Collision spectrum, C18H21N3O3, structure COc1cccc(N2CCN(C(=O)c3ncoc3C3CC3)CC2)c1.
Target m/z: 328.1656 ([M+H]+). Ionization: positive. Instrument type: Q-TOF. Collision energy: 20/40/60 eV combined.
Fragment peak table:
- intense, over 30%: 328.167
- moderate, 5 to 30%: 136.041,179.083,108.045,285.124,80.050,205.098,190.111
- faint, up to 5%: 150.092,176.108,191.119
CCS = 184.4
